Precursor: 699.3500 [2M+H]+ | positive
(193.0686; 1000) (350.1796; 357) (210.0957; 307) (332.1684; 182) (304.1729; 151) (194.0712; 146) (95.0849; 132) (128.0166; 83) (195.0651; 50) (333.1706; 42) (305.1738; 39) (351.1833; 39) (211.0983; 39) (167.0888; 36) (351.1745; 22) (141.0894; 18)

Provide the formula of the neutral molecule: C19H27NO3S. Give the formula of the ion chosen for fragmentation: C38H55N2O6S2+. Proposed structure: O=C(NC1CCCC(C(=O)O)CC1)c1csc(C2CCCCC2)c1. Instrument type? Bruker timsTOF Pro 2. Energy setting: 60 eV. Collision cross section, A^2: 278.9.
